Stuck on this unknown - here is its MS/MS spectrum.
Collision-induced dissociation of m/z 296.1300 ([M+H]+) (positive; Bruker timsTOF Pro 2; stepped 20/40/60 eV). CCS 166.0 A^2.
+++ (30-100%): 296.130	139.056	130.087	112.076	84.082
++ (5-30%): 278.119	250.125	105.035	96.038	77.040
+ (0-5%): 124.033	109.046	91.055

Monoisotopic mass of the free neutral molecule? 295.1220
Formula, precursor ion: C15H19FNO4+
Any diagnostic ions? 109.046 = fluorobenzyl, 84.082 = tetrahydropyridinium (piperidine type)
Which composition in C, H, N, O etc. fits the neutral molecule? C15H18FNO4
What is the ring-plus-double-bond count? 7
SMILES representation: COc1ccc(CC(=O)N2CCCC(C(=O)O)C2)cc1F
